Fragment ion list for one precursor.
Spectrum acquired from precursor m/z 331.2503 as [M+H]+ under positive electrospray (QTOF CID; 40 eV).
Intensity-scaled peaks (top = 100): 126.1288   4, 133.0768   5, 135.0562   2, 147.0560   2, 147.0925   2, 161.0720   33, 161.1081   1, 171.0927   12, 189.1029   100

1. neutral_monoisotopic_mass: 330.2420
2. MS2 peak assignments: 189.1029 C11H13N2O+, 171.0927 C11H11N2+, 161.0720 C9H9N2O+, 133.0768 C8H9N2+, 126.1288 C8H16N+
3. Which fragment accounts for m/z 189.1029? C11H13N2O+
4. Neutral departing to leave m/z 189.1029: C8H18N2
5. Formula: C19H30N4O
6. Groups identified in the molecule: amide; tertiary amine; aniline nitrogen; pyridine; piperidine
7. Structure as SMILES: CCCN1CCC(NC(=O)c2cccnc2N2CCCCC2)CC1
8. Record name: 2-(piperidin-1-yl)-N-(1-propylpiperidin-4-yl)pyridine-3-carboxamide
